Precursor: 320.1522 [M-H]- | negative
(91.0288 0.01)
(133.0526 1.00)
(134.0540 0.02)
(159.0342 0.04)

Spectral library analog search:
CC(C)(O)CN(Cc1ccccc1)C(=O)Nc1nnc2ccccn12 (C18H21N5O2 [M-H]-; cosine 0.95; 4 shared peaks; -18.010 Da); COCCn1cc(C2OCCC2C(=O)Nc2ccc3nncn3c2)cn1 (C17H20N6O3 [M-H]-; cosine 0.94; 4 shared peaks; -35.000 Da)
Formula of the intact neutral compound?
C18H19N5O
Top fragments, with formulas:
133.0526 C6H5N4-
Suggested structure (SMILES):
CC1CC1C(NC(=O)Nc1nnc2ccccn12)c1ccccc1
State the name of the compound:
1-[(2-methylcyclopropyl)(phenyl)methyl]-3-{[1,2,4]triazolo[4,3-a]pyridin-3-yl}urea
MS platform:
Bruker timsTOF Pro 2
Which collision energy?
40 eV
Collision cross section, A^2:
185.9
